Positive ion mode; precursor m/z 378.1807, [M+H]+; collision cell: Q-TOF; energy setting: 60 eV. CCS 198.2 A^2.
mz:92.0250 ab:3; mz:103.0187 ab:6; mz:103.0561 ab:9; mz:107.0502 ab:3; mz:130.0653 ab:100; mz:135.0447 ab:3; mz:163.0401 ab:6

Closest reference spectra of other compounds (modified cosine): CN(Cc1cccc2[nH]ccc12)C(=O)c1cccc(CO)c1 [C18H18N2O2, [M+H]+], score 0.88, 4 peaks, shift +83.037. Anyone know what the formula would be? C22H23N3O3. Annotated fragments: 163.0401 C9H7O3+, 130.0653 C9H8N+, 103.0187 C7H3O+. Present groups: ester; amide; methoxy; tertiary amine; benzene ring; indole; piperazine. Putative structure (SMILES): [nH]1c(CN2CCN(C(=O)c3ccc(C(=O)OC)cc3)CC2)cc2ccccc12.
